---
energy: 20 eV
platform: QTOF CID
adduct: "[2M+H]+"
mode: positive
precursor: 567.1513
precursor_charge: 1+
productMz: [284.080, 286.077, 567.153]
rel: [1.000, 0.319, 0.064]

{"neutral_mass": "283.0724", "formula": "C12H14ClN3O3"}
